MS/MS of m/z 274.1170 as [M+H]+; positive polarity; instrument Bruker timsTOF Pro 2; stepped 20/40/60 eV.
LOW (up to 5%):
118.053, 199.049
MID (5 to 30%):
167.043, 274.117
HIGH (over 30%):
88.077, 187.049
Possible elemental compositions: C8H20ClN3O5 (+2.1 ppm), C12H14F3N3O (+3.0 ppm), C12H17F2N3S (-5.1 ppm); 23 CHNOPSFCl formulas within 10 ppm. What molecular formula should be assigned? C12H14F3N3O. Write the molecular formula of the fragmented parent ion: C12H15F3N3O+. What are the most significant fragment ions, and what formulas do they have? 199.049 C9H6F3N2+; 187.049 C8H6F3N2+; 88.077 C4H10NO+. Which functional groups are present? alcohol; tertiary amine; benzene ring; imidazole; trifluoromethyl. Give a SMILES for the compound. CN(CCO)Cc1nc2cc(C(F)(F)F)ccc2[nH]1.
